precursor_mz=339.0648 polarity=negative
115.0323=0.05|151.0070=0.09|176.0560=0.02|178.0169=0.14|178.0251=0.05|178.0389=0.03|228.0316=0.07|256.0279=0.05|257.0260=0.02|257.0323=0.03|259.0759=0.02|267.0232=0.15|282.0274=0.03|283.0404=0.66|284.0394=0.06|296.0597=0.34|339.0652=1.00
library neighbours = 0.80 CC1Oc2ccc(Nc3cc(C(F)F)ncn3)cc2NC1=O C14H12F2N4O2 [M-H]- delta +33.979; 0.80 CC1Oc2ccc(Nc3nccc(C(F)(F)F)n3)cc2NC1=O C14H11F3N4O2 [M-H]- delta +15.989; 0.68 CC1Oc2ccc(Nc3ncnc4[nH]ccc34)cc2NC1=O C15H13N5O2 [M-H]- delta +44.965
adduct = [M-H]-
neutral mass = 340.0727
formula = C17H13ClN4O2
fragments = 296.0597 C16H11ClN3O-; 283.0404 C14H8ClN4O-; 178.0169 C8H5ClN3-
groups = lactam; aniline nitrogen; benzene ring; pyrimidine; aryl chloride
smiles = CC1Oc2ccc(Nc3ncnc4cc(Cl)ccc34)cc2NC1=O
instrument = Bruker timsTOF Pro 2
collision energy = 20/40/60 eV combined
ccs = 180.0
